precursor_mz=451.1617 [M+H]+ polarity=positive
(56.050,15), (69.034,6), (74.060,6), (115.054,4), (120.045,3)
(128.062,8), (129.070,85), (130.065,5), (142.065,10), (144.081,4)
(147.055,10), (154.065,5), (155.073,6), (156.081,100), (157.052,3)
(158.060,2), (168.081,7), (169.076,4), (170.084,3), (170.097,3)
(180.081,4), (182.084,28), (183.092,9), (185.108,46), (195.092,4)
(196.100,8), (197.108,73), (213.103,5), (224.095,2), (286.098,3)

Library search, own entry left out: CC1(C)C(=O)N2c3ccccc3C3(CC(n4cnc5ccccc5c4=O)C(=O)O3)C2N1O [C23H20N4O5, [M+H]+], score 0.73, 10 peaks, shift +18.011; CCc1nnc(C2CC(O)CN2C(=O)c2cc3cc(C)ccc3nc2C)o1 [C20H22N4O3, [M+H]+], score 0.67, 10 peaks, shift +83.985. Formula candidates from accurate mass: C23H22N4O6 (+1.1 ppm), C19H29F2N2O4PS (-2.1 ppm), C19H21F3N8S (-3.9 ppm); 134 CHNOPSFCl formulas within 5 ppm. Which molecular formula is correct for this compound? C23H22N4O6. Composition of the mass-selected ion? C23H23N4O6+. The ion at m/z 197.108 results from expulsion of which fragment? C10H10N2O6. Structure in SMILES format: CC1(C)C(=O)N2c3ccccc3C(O)(CC(C(=O)O)n3cnc4ccccc4c3=O)C2N1O. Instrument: Orbitrap ID-X. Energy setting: NCE 60.
